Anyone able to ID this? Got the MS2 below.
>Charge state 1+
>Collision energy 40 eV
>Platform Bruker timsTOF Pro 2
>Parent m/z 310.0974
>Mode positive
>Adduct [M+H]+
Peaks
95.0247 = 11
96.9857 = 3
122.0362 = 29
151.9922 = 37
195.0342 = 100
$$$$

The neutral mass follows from [M+H]+ as 310.0974 - 1.0073 = 309.0901 Da.
Accurate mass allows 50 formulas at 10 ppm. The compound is C12H15N5O3S (+1.8 ppm, 8 rings plus double bonds).
Assigned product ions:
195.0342 C7H7N4OS+, loss of C5H9NO2
151.9922 C5H2N3OS+, loss of C7H14N2O2
Bond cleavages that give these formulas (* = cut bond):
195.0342 *CN(C)c1nnc(-c2ccon2)s1
151.9922 *c1nnc(-c2ccon2)s1
Best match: CN(CC(=O)N1CCOCC1)c1nnc(-c2ccon2)s1 [C12H15N5O3S]
